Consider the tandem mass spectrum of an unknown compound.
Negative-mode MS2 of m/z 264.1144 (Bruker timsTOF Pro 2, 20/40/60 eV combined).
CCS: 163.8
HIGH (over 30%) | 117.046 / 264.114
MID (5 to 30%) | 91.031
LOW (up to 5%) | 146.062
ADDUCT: [M-H]-
FORMULA: C16H15N3O
SMILES: CCc1ccccc1NC(=O)c1ccc2nccn2c1
